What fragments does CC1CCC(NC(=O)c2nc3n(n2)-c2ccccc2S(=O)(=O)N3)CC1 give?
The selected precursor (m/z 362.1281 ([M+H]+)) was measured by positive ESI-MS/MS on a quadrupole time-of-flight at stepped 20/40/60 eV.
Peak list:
> 30 %: 249.0086, 266.0351, 362.1293
5–30 %: 90.0348, 145.0405, 157.0515, 185.0467, 223.0291, 267.0323
≤ 5 %: 117.0455, 132.0566, 165.9965
